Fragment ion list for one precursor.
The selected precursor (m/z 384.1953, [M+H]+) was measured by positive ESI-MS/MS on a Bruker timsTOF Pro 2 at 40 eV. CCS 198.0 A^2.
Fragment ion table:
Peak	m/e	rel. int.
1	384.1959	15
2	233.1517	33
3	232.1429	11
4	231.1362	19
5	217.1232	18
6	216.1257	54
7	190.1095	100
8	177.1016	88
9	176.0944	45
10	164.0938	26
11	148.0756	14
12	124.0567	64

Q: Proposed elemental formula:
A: C19H22FN7O
Q: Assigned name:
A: 2-(4-{1,6-dimethyl-1H-pyrazolo[3,4-d]pyrimidin-4-yl}piperazin-1-yl)-2-(4-fluorophenyl)acetamide
Q: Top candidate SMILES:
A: Cc1nc(N2CCN(C(C(N)=O)c3ccc(F)cc3)CC2)c2cnn(C)c2n1
